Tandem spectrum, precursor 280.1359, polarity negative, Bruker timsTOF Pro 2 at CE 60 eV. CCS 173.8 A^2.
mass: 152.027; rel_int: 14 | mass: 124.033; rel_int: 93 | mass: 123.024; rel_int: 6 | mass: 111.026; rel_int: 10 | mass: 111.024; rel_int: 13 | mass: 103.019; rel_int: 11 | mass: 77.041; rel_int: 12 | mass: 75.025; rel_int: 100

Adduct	[M-H]-
Candidate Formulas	C15H20FNO3 (+1.6 ppm), C10H24ClN5S (-3.3 ppm), C18H19NO2 (+5.7 ppm), C13H20ClN5 (+8.7 ppm); 16 CHNOPSFCl formulas within 10 ppm
Formula	C15H20FNO3
Fragments	124.033 C7H5FO-, 111.026 C6H4FO-, 103.019 C7H3O-
Groups	amide; phenol; benzene ring; aryl fluoride
Smiles	CC1(C)CC(NC(=O)Cc2ccc(O)c(F)c2)CCO1
